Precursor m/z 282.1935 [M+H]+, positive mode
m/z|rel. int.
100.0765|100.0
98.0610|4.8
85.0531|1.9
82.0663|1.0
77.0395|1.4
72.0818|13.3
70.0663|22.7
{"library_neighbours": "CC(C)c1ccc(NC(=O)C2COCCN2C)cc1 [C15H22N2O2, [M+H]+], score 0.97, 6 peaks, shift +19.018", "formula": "C13H23N5O2", "smiles": "COC1CCCC1C1COCCN1Cc1nnnn1C", "instrument": "Bruker timsTOF Pro 2", "collision_energy": "60 eV"}
